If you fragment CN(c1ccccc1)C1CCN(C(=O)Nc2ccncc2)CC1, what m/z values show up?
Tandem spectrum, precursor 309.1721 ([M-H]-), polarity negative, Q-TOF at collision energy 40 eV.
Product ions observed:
over 30%	106.066 [C7H8N-] 119.026 [C6H3N2O-]
5 to 30%	93.046 [C5H5N2-] 309.172 [C18H21N4O-]
up to 5%	91.030 [C5H3N2-] 93.056 202.097 [C11H12N3O-]
Collision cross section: 184.8
